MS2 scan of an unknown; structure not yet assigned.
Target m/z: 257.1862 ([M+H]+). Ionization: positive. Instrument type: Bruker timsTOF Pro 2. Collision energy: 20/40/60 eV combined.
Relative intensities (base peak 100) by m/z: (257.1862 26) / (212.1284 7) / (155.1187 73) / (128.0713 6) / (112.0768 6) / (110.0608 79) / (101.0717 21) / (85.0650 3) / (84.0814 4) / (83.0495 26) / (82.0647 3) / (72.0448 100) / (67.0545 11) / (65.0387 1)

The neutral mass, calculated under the [M+H]+ assumption, is 257.1862 - 1.0073 = 256.1789 Da.
Accurate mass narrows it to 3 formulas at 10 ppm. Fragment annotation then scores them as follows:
C13H24N2O3 +0.9 ppm, 100%
C11H21FN6 -8.8 ppm, 5%
C13H24F4 -9.7 ppm, 0%
Flag: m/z 110.0608 has no C11H21FN6-derived formula; C13H24N2O3 gives C6H8NO+.
Best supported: C13H24N2O3, mass error +0.9 ppm, RDBE 3.
Diagnostic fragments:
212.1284 C11H18NO3+, loss of dimethylamine or ethylamine (C2H7N)
155.1187 C8H15N2O+, loss of C5H10O2
110.0608 C6H8NO+, loss of C7H17NO2
101.0717 C4H9N2O+, loss of C9H16O2
83.0495 C5H7O+, loss of C8H18N2O2
72.0448 C3H6NO+, loss of C10H19NO2
67.0545 C5H7+, loss of C8H18N2O3
Proposed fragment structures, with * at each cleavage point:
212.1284 *C(=O)N1CCC(OCC2CCOC2)CC1
155.1187 *C1CCN(C(=O)N(C)C)CC1
110.0608 *C(=O)N1CCC(*)CC1
83.0495 *CC1CCOC1
The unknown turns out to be N,N-dimethyl-4-[(oxolan-3-yl)methoxy]piperidine-1-carboxamide; its formula is C13H24N2O3 and its SMILES is CN(C)C(=O)N1CCC(OCC2CCOC2)CC1.
